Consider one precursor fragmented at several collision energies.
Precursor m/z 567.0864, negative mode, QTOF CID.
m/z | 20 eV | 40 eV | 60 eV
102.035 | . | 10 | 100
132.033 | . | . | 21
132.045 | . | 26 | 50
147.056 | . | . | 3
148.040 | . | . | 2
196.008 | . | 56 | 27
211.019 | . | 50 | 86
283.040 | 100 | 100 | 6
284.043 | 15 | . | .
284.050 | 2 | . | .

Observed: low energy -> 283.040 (C11H11N2O5S-) base peak; high energy -> 102.035 (C7H4N-) base peak.
ADDUCT	[2M-H]-
FORMULA	C11H12N2O5S
SMILES	COc1cc(C#N)ccc1S(=O)(=O)NC(C)C(=O)O
NAME	(2S)-2-(4-cyano-2-methoxybenzenesulfonamido)propanoic acid
